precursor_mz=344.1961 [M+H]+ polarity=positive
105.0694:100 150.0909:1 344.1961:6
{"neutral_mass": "343.1896", "candidate_formulas": "C14H26ClN7O (+0.3 ppm), C13H26N7O2P (+0.8 ppm), C17H27F2N3S (-1.6 ppm), C19H25N3O3 (-2.2 ppm), C12H31ClN5O2P (-4.6 ppm); 20 CHNOPSFCl formulas within 5 ppm", "formula": "C19H25N3O3", "groups": "amide, imide, urea, benzene ring", "smiles": "Cc1ccc(CNC(=O)CN2C(=O)NC3(CCCCC3C)C2=O)cc1", "instrument": "Orbitrap ID-X", "collision_energy": "NCE 20"}
